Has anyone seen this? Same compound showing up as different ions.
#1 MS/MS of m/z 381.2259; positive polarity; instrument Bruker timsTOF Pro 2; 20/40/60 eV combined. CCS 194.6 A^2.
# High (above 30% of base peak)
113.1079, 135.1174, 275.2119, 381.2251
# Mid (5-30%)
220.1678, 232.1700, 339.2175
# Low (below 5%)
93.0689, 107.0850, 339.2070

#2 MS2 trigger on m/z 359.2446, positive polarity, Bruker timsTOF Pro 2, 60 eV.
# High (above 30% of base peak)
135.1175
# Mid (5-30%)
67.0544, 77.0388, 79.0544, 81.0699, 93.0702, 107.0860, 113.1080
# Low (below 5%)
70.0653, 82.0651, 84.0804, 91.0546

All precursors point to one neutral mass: 358.2367 from 381.2259 as [M+Na]+; 358.2373 from 359.2446 as [M+H]+.
FORMULA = C20H30N4O2
FRAGMENTS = from the [M+Na]+ precursor, 339.2175 C20H27N4O+; 275.2119 C17H27N2O+; 232.1700 C15H22NO+; 135.1174 C10H15+; 113.1079 C6H13N2+
SMILES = Cc1nc(CN2CCCN(C(=O)C3C4CC5CC(C4)CC3C5)CC2)no1
